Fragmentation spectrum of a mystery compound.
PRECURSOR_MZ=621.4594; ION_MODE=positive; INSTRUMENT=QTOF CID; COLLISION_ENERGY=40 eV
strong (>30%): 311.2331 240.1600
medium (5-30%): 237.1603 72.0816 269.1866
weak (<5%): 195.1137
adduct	[2M+H]+
neutral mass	310.2256
fragments	311.2331 C17H31N2O3+, 269.1866 C14H25N2O3+, 240.1600 C13H22NO3+, 237.1603 C13H21N2O2+, 72.0816 C4H10N+
formula	C17H30N2O3
smiles	CC(C)COC1CCN(C(=O)C2CC(=O)N(C(C)C)C2)CC1
